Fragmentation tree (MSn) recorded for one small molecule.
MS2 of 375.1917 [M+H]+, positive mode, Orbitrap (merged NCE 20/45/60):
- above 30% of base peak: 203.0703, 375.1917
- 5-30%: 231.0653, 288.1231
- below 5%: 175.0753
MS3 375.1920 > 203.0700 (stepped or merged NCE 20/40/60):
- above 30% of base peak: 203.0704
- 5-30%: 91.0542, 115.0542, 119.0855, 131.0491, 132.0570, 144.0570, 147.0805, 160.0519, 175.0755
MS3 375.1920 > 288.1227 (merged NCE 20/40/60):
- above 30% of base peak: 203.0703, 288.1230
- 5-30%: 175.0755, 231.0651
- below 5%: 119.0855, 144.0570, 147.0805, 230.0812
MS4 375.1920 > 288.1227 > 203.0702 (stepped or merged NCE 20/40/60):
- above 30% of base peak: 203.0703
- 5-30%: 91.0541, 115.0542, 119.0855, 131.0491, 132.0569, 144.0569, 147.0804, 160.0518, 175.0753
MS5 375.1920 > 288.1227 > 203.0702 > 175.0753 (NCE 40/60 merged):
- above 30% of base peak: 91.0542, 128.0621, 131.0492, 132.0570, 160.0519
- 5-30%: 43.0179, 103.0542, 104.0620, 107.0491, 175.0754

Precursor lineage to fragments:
C20H27N2O5+ -(C8H16N2O2)-> C12H11O3+
C20H27N2O5+ -(C4H9NO)-> C16H18NO4+ -(C4H7NO)-> C12H11O3+ -(CO)-> C11H11O2+
Question: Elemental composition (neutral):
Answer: C20H26N2O5
Question: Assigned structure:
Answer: Cc1c(CC(=O)NCCCN2CCOCC2)c(=O)oc2c(C)c(O)ccc12
